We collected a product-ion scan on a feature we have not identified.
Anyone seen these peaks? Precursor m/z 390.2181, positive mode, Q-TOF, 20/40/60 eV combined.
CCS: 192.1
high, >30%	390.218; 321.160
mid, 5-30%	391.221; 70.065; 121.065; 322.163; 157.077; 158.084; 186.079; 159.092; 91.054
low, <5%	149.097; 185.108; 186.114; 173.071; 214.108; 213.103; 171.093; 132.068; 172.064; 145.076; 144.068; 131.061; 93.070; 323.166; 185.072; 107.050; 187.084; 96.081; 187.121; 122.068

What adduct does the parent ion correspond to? [M+H]+
Deduce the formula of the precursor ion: C24H28N3O2+
For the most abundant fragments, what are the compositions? 321.160 C20H21N2O2+, 121.065 C8H9O+, 70.065 C4H8N+
Anyone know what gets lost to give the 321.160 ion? C4H7N
Which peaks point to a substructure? 70.065 = pyrrolinium (proline/pyrrolidine immonium)
Molecular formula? C24H27N3O2
Substructures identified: lactam; benzene ring; imidazole
Molecular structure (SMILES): C=CCN1CC(c2nc3ccccc3n2CCCOc2ccccc2C)CC1=O
